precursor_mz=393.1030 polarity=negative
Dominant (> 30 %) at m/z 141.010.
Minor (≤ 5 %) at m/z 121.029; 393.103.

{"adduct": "[M-H]-", "neutral_mass": "394.1118", "candidate_formulas": "C17H25ClFO5P (-2.4 ppm), C9H21ClF2N8O3S (-2.8 ppm), C16H24Cl2F4O2 (+3.4 ppm), C17H16F2N4O5 (+3.6 ppm), C19H23ClN2O3S (-3.8 ppm); 86 CHNOPSFCl formulas within 5 ppm", "formula": "C19H23ClN2O3S", "groups": "amide, benzene ring, thiophene, aryl chloride", "smiles": "CCc1c(C)sc(NC(=O)CCCOc2ccc(Cl)cc2C)c1C(N)=O", "instrument": "Orbitrap ID-X", "collision_energy": "NCE 20/30/60 merged"}
